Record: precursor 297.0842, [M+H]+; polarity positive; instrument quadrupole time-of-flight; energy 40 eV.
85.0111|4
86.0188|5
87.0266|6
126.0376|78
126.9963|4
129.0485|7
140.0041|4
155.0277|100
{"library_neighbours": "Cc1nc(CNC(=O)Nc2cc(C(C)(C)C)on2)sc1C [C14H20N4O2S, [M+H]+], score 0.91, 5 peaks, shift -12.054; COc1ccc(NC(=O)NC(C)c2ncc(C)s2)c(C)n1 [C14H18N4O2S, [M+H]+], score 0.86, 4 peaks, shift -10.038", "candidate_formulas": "C12H16N4OS2 (+1.3 ppm), C10H18FN2O3PS (+3.2 ppm), C11H12F4N2O3 (-5.0 ppm), C20H9FN2 (+6.6 ppm); 52 CHNOPSFCl formulas within 10 ppm", "formula": "C12H16N4OS2", "fragments": "155.0277 C6H7N2OS+; 140.0041 C5H4N2OS+; 129.0485 C5H9N2S+; 126.9963 C4H3N2OS+; 126.0376 C6H8NS+", "name": "1-[(4,5-dimethyl-1,3-thiazol-2-yl)methyl]-3-(5-ethyl-1,3-thiazol-2-yl)urea", "smiles": "CCc1cnc(NC(=O)NCc2nc(C)c(C)s2)s1"}
